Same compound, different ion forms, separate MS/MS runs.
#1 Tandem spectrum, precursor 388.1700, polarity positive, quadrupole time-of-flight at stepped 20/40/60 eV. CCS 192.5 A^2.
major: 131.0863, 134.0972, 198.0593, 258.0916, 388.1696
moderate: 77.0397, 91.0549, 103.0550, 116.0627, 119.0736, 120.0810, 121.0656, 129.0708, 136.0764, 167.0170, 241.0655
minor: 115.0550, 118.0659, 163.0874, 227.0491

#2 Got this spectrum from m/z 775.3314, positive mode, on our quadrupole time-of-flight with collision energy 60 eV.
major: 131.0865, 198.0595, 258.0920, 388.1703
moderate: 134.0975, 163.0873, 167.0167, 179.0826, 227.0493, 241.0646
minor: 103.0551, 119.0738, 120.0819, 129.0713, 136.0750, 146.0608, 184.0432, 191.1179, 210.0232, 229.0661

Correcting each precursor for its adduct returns 387.1627 from 388.1700 as [M+H]+, 387.1621 from 775.3314 as [2M+H]+.
- Chemical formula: C20H25N3O3S
- Major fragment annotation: from the [M+H]+ precursor, 258.0916 C18H12NO+; 198.0593 C9H12NO2S+; 134.0972 C9H12N+; 131.0863 C10H11+; 91.0549 C7H7+
- What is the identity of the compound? 3-(2-methyl-2,3-dihydro-1H-inden-2-yl)-1-{1-[4-(methylsulfamoyl)phenyl]ethyl}urea
- Inferred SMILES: CNS(=O)(=O)c1ccc(C(C)NC(=O)NC2(C)Cc3ccccc3C2)cc1
